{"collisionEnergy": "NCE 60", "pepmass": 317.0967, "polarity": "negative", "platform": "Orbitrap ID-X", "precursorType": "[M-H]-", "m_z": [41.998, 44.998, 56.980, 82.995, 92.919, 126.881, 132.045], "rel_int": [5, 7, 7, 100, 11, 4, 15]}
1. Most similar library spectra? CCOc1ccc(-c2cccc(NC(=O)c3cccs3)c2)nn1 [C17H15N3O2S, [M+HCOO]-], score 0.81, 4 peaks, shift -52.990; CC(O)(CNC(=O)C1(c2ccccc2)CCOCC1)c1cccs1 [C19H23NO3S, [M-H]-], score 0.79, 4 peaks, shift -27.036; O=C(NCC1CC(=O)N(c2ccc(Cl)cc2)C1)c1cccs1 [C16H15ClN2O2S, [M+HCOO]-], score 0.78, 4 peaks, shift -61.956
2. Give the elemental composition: C16H18N2O3S
3. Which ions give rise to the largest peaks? 82.995 C4H3S-; 41.998 CNO-
4. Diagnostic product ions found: 41.998 = cyanate
5. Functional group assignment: amide, methoxy, benzene ring, thiophene
6. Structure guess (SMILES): c1(C(=O)Nc2ccc(CC(=O)NCCOC)cc2)ccsc1
